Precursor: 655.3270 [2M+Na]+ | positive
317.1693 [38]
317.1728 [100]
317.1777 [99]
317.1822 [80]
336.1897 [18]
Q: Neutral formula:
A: C17H21FN4O
Q: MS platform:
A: Bruker timsTOF Pro 2
Q: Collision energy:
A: 20 eV
Q: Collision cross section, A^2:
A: 269.8
